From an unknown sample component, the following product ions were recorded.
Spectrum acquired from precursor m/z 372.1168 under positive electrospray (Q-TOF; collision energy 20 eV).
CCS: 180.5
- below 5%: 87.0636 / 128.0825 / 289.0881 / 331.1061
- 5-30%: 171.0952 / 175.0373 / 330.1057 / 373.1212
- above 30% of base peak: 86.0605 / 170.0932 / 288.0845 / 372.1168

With [M+H]+ as the ion type, we get M = 372.1168 - 1.0073 = 371.1095.
Taking C16H16F3N3O4 from the 112 candidates at 10 ppm (+0.6 ppm error, RDBE 9).
Interpreting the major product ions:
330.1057 C14H15F3N3O3+, loss of C2H2O
288.0845 C13H13F3NO3+, loss of C3H4N2O
175.0373 C8H6F3O+, loss of C8H11N3O3
128.0825 C5H10N3O+, loss of C11H7F3O3
86.0605 C4H8NO+, loss of C12H9F3N2O3
Parts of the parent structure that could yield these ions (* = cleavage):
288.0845 *C1COCCN1C(=O)Cc1cccc(OC(F)(F)F)c1
175.0373 *Cc1cccc(OC(F)(F)F)c1
86.0605 *C1COCCN1*
Compound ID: 1-[3-(5-methyl-1,2,4-oxadiazol-3-yl)morpholin-4-yl]-2-[3-(trifluoromethoxy)phenyl]ethan-1-one; molecular formula C16H16F3N3O4; SMILES Cc1nc(C2COCCN2C(=O)Cc2cccc(OC(F)(F)F)c2)no1
